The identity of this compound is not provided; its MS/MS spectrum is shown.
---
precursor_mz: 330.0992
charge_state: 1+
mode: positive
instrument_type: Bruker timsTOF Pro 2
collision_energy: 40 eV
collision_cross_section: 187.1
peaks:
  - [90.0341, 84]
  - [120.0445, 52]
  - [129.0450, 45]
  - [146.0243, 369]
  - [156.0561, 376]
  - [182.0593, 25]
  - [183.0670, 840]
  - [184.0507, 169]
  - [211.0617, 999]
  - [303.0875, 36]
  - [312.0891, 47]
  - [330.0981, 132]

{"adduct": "[M+H-NH3]+", "neutral_mass": "346.1178", "precursor_ion": "C18H12N5O2+", "fragments": "211.0617 C11H7N4O+; 184.0507 C10H6N3O+; 183.0670 C10H7N4+; 156.0561 C9H6N3+; 146.0243 C8H4NO2+", "formula": "C18H14N6O2", "rdbe": "15", "groups": "amide, aniline nitrogen, nitrile, benzene ring, pyrazole", "smiles": "N#Cc1cnn(-c2cccc(C(=O)Nc3ccccc3C(N)=O)c2)c1N"}
